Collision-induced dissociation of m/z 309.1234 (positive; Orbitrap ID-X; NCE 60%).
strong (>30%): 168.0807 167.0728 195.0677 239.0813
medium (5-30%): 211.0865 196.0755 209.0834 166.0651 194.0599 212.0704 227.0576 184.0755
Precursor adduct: [M+H]+. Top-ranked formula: C18H16N2O3. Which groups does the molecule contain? amide; benzene ring; pyridine; furan. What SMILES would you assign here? O=C(NC1CCOC1)c1cc(-c2ccco2)nc2ccccc12.
